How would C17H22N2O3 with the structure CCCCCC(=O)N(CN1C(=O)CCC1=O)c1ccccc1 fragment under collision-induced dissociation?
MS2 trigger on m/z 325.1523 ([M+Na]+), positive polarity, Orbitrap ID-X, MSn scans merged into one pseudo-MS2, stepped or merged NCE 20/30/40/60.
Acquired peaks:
**Strong, over 30%** 325.153 [C17H22N2NaO3+]
**Medium, 5 to 30%** 106.065 [C7H8N+] 122.021 [C4H5NNaO2+] 279.084 51.023 [C4H3+]
**Weak, up to 5%** 77.038 [C6H5+] 95.049 [C6H7O+] 220.095 [C10H15NNaO3+]
